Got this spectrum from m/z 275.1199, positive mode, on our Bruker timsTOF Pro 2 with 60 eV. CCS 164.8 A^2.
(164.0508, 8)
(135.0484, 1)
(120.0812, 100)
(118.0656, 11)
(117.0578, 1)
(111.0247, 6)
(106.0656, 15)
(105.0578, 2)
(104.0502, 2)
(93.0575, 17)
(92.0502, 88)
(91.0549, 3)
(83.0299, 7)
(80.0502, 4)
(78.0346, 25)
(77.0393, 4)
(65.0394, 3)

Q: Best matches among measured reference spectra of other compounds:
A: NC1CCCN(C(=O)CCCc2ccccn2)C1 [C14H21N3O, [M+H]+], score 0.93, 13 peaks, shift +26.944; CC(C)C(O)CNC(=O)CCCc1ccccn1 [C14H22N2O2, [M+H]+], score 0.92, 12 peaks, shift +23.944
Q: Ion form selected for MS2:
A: [M+H]+
Q: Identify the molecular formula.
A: C15H15FN2O2
Q: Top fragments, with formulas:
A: 164.0508 C9H7FNO+, 120.0812 C8H10N+, 118.0656 C8H8N+, 111.0247 C6H4FO+, 106.0656 C7H8N+, 93.0575 C6H7N+, 83.0299 C5H4F+
Q: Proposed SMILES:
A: O=C(CCCc1ccccn1)Nc1cc(F)ccc1O
